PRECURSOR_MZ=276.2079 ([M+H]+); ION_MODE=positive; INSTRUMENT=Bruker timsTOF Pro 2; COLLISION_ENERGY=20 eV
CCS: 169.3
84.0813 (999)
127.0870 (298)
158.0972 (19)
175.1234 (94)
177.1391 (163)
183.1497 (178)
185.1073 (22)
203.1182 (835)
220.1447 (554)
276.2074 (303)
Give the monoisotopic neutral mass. 275.1998. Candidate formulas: C13H26FN3O2 (-1.0 ppm), C16H25N3O (+3.1 ppm), C15H30ClNO (-3.5 ppm); 6 CHNOPSFCl formulas within 10 ppm. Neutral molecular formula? C16H25N3O. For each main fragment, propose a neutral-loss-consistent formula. 220.1447 C12H18N3O+, 203.1182 C12H15N2O+, 183.1497 C10H19N2O+, 177.1391 C11H17N2+, 175.1234 C11H15N2+, 127.0870 C6H11N2O+, 84.0813 C5H10N+. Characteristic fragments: 84.0813 = tetrahydropyridinium (piperidine type). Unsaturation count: 6. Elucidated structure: CC(C)(C)NC(=O)N1CCCC(Nc2ccccc2)C1.
